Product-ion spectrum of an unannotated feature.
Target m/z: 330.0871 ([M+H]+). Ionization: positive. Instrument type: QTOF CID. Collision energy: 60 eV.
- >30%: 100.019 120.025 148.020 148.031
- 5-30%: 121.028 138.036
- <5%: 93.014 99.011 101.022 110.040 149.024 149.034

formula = C14H11F4N3O2
groups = amide; nitrile; benzene ring; pyrrolidine; trifluoromethyl; aryl fluoride
smiles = N#Cc1cc(C(=O)N2CC(C(N)=O)C(C(F)(F)F)C2)ccc1F
